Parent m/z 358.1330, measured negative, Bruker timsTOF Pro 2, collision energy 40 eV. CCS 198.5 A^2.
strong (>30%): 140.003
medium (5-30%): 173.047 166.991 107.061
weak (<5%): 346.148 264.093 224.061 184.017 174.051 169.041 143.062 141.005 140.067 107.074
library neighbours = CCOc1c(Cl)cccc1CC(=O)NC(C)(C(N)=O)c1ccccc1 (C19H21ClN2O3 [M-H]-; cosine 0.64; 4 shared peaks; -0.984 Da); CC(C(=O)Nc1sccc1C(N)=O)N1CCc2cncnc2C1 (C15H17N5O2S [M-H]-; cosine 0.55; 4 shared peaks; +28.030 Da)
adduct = [M-H]-
formula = C19H22ClN3O2
smiles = CCOc1c(Cl)cccc1CC(=O)NC1CCCc2nc(C)ncc21
